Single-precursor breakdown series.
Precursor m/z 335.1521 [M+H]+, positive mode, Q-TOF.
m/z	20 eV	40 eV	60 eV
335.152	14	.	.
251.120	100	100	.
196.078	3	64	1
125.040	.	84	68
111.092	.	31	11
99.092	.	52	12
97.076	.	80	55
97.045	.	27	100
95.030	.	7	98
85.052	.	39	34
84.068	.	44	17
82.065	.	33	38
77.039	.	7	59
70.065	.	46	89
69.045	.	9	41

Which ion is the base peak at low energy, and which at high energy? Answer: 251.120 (C13H16FN2O2+) and 97.045 (C6H6F+), respectively.
1. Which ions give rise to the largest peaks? 251.120 C13H16FN2O2+, 196.078 C10H11FNO2+, 125.040 C7H6FO+, 111.092 C6H11N2+, 99.092 C5H11N2+, 97.076 C5H9N2+, 97.045 C6H6F+, 95.030 C6H4F+
2. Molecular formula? C16H19FN4O3
3. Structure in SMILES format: Cc1nc(CN2CCN(C(=O)COc3ccccc3F)CC2)no1
